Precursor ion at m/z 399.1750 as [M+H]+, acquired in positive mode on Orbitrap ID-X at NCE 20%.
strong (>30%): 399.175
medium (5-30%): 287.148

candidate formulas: C17H21F3N6O2 (-0.2 ppm), C13H26F4N2O7 (+0.3 ppm), C13H27ClN6O6 (-0.8 ppm), C18H29ClF2O5 (+1.4 ppm), C12H24F6N6S (-2.5 ppm); 59 CHNOPSFCl formulas within 5 ppm
formula: C17H21F3N6O2
precursor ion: C17H22F3N6O2+
smiles: O=C(CN1CCC(c2nc(C(F)(F)F)n3c2CNCC3)CC1)Nc1ccon1
